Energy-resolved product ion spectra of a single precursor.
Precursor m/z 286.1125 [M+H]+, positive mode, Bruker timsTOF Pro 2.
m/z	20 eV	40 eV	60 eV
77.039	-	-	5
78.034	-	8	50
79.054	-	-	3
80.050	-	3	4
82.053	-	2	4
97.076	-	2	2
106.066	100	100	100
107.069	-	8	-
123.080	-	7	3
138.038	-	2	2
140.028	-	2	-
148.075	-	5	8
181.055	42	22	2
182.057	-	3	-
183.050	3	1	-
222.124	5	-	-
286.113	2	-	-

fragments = 181.055 C7H9N4S+, 106.066 C7H8N+, 78.034 C5H4N+
formula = C14H15N5S
smiles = Cc1cc2nnc(SCCc3ccccn3)n2c(C)n1
name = 2-[2-({5,7-dimethyl-[1,2,4]triazolo[4,3-c]pyrimidin-3-yl}sulfanyl)ethyl]pyridine
